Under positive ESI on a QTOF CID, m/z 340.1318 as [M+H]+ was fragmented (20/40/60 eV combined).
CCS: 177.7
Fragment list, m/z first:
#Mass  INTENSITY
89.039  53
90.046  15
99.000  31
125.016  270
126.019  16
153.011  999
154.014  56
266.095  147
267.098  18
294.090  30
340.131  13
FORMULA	C17H22ClNO4
SMILES	CCOC(=O)C(NC(=O)c1ccc(C)cc1Cl)C1CCOCC1
NAME	ethyl 2-[(2-chloro-4-methylphenyl)formamido]-2-(oxan-4-yl)acetate
